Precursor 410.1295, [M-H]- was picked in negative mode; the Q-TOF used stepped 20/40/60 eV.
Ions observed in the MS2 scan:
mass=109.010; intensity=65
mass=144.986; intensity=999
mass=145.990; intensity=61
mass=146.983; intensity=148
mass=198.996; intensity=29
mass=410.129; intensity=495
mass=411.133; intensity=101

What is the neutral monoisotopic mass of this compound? 411.1361. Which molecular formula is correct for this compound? C19H23ClFN3O4. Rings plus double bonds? 9. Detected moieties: amide; benzene ring; aryl fluoride; aryl chloride. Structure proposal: CC(Oc1ccc(F)cc1Cl)C(=O)NC1(c2nc(C(C)C)no2)CCOCC1.
